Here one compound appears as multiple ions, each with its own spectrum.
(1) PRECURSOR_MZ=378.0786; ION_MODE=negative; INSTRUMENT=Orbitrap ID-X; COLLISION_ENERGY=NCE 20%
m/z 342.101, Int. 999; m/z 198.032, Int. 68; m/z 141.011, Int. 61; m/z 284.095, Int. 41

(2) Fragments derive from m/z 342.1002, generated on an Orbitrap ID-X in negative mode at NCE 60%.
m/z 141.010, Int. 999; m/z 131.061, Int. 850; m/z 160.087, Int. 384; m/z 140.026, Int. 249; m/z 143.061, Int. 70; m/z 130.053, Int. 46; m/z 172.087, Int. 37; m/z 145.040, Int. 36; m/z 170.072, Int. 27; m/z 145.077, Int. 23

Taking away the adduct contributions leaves 343.1092 from 378.0786 as [M+Cl]-; 343.1075 from 342.1002 as [M-H]-.
Formula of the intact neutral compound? C18H18ClN3O2. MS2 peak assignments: from the [M+Cl]- precursor, 342.101 C18H17ClN3O2-, 284.095 C16H15ClN3-, 198.032 C9H9ClNO2-, 141.011 C7H6ClO-. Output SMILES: Cc1cc(Cl)ccc1OCC(=O)NCCc1nc2ccccc2[nH]1.
